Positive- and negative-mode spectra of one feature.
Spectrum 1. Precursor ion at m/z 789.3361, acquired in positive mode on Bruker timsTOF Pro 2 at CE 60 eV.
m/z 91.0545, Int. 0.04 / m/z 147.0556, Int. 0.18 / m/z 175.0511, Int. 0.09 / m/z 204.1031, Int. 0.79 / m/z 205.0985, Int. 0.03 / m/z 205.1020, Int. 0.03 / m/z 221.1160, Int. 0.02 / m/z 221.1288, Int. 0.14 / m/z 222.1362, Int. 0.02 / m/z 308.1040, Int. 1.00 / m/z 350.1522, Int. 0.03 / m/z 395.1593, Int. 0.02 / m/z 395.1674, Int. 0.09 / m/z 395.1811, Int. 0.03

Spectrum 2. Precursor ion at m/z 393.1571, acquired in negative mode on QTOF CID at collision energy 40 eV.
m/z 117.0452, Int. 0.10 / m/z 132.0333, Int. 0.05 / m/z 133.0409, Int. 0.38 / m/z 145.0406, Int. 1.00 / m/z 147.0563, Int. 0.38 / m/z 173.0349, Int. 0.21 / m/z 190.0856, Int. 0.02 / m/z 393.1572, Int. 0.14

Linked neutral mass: 394.1644 from 789.3361 as [2M+H]+, 394.1644 from 393.1571 as [M-H]-
1. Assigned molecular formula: C21H22N4O4
2. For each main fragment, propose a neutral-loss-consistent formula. from the [2M+H]+ precursor, 308.1040 C17H14N3O3+; 221.1288 C12H17N2O2+; 204.1031 C12H14NO2+; 175.0511 C9H7N2O2+; 147.0556 C8H7N2O+
3. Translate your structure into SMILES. C1CN(C(=O)c2ccc(CNC(=O)Cn3c(=O)[nH]c4ccccc43)cc2)CCO1
